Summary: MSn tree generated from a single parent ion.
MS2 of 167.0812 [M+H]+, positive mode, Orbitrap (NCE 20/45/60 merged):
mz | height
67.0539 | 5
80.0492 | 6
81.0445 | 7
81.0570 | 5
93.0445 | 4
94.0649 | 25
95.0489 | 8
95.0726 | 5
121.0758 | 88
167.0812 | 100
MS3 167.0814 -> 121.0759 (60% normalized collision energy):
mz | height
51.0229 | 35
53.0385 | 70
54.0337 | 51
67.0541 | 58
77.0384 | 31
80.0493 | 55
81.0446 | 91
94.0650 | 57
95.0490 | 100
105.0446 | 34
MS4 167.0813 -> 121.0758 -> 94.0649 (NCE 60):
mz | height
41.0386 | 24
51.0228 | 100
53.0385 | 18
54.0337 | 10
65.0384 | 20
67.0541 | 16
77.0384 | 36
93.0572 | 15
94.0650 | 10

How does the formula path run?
C8H11N2O2+ -(CH2O2)-> C7H9N2+ -(CHN)-> C6H8N+
Composition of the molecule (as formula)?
C8H10N2O2
Chemical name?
4,5,6,7-tetrahydro-1H-indazole-4-carboxylic acid
Candidate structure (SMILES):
C1CCC(C(=O)O)c2cn[nH]c21
